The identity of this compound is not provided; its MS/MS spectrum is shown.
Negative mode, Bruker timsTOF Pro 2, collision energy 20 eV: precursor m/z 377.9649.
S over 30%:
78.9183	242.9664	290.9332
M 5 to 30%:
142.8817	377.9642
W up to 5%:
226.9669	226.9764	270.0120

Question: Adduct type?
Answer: [M-H]-
Question: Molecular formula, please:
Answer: C12H14BrNO6S
Question: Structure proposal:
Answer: CCOC(=O)c1ccc(S(=O)(=O)N(C)CC(=O)O)c(Br)c1
Question: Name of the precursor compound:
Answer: 2-[N-methyl-2-bromo-4-(ethoxycarbonyl)benzenesulfonamido]acetic acid
